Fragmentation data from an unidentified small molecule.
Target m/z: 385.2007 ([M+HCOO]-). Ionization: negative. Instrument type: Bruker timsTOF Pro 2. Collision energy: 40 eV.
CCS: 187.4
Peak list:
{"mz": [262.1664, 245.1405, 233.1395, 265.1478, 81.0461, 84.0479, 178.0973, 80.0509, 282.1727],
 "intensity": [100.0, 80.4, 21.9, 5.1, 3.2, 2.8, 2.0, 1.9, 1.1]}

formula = C15H25FN6O2
smiles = CNC(=O)NCCC(=O)NCC1CC(F)CN1Cc1ccnn1C
